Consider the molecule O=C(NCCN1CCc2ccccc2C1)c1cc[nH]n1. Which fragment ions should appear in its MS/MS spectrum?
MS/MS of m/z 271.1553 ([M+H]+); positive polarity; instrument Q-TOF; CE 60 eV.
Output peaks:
s above 30% of base peak	94.0403 [C4H4N3+], 95.0242 [C4H3N2O+]
m 5-30%	138.0667 [C6H8N3O+], 91.0542 [C7H7+]
w below 5%	115.0540 [C9H7+], 117.0701 [C9H9+], 67.0294 [C3H3N2+], 130.0657 [C9H8N+]
Ion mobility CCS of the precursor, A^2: 163.3
